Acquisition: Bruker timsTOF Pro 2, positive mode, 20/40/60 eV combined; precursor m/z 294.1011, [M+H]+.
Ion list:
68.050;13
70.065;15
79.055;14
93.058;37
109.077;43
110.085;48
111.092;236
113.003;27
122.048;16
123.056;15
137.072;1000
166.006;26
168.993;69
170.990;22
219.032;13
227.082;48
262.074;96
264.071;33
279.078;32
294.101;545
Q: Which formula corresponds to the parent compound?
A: C14H16ClN3O2
Q: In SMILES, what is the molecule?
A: COc1ccc(Cl)cc1NC(=O)c1c(C)nn(C)c1C
